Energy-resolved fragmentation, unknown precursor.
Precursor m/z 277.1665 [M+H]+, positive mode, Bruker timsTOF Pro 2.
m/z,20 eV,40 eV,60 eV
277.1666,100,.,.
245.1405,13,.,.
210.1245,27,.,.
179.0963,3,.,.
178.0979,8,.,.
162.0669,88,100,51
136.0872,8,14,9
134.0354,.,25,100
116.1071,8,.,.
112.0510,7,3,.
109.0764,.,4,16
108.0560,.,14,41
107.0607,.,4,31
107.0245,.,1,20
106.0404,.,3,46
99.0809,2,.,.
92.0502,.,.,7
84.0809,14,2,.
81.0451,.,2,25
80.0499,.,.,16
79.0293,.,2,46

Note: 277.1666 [C14H21N4O2+] is the top peak at low CE, replaced by 134.0354 [C6H4N3O+] once the energy is high.
fragments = 245.1405 C13H17N4O+; 162.0669 C8H8N3O+; 136.0872 C7H10N3+; 134.0354 C6H4N3O+; 109.0764 C6H9N2+; 108.0560 C5H6N3+; 107.0607 C6H7N2+; 107.0245 C5H3N2O+
formula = C14H20N4O2
smiles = C1(CNC(=O)Nc2cnc(C3CC3)nc2)(OC)CCC1
